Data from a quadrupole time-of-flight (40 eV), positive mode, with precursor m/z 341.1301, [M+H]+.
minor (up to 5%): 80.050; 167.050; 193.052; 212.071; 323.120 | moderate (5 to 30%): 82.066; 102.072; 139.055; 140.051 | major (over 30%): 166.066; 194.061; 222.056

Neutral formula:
C19H17FN2O3
Groups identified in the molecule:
amide; alcohol; nitrile; benzene ring; pyrrolidine
Structure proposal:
N#Cc1ccc(Oc2cccc(C(=O)N3CC(F)CC3CO)c2)cc1
